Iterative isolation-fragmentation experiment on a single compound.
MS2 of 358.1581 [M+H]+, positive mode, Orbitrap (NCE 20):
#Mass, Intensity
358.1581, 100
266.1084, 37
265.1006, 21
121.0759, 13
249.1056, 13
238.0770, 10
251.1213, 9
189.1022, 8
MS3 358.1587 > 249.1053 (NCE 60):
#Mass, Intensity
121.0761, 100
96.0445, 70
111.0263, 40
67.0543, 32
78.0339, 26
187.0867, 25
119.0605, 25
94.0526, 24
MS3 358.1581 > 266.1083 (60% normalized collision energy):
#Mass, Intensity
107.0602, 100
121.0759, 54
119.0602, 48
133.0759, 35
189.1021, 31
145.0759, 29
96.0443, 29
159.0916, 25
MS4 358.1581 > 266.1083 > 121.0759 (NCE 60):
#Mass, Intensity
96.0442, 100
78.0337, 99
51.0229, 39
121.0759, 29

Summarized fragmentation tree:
C19H24N3O2S+ -(C6H7NO)-> C13H17N2OS+
C19H24N3O2S+ -(C6H6N)-> C13H18N2O2S+ -(C6H9O2S)-> C7H9N2+
Molecular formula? C19H23N3O2S
Proposed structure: O=S1(=Nc2ccccc2)CCC2(CC1)CN(c1ccccn1)CCO2
